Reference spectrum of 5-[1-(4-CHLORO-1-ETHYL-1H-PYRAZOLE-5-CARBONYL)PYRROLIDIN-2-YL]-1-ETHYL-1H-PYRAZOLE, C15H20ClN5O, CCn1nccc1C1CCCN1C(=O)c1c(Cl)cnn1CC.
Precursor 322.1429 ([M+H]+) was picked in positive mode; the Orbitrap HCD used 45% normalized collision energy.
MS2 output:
strong (>30%): 157.016 [C6H6ClN2O+]
medium (5-30%): 149.107 [C9H13N2+] 128.985 [C4H2ClN2O+] 121.076 [C7H9N2+] 97.076 [C5H9N2+]
weak (<5%): 322.144 [C15H21ClN5O+] 226.075 [C10H13ClN3O+] 146.996 94.065 [C6H8N+] 69.044 [C3H5N2+]
